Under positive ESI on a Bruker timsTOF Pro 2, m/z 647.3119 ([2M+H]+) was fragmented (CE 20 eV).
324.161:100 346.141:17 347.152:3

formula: C20H21NO3
fragments: 324.161 C20H22NO3+
rdbe: 11
